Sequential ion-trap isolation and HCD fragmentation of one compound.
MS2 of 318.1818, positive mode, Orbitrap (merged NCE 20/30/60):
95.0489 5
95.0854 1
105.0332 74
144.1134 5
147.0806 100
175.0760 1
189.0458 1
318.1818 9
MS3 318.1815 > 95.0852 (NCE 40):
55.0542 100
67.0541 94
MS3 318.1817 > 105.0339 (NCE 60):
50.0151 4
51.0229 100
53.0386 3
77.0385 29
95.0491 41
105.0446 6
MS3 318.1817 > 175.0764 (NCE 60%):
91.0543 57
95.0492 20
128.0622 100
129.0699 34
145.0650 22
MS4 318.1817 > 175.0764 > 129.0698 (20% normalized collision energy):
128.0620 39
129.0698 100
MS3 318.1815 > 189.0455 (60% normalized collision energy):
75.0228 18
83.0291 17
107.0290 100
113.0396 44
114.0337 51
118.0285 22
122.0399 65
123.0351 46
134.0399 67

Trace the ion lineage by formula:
C17H24N3O3+ -(C10H19N3O2)-> C7H5O+
C17H24N3O3+ -(C6H13N3O)-> C11H11O2+ -(CH2O2)-> C10H9+
1. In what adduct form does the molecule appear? [M+H]+
2. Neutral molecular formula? C17H23N3O3
3. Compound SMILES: NC(=O)CN1CCN(C(=O)C2(c3ccccc3)CCCO2)CC1
